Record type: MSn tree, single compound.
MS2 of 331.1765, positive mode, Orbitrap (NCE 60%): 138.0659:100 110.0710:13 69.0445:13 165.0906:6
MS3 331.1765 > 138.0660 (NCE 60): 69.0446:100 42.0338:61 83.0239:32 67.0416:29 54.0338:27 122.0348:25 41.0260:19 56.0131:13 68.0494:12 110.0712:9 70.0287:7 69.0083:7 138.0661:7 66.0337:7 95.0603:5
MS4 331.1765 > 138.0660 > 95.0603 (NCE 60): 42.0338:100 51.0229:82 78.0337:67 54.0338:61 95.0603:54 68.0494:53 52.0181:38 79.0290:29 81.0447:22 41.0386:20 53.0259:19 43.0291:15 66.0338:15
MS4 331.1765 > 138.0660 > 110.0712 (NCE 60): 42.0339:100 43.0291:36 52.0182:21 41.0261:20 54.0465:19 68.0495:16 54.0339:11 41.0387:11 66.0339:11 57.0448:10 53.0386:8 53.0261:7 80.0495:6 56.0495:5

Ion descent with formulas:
C17H23N4O3+ -(C11H15NO2)-> C6H8N3O+ -(CHNO)-> C5H7N2+
C17H23N4O3+ -(C11H15NO2)-> C6H8N3O+ -(CO)-> C5H8N3+
What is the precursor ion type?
[M+H]+
Empirical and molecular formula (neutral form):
C17H22N4O3
Compound:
N-(1,3-dimethyl-1H-pyrazol-5-yl)-6,7-dimethoxy-1,2,3,4-tetrahydroisoquinoline-2-carboxamide
Molecular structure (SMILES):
C1Cc2cc(OC)c(OC)cc2CN1C(=O)Nc1cc(C)nn1C
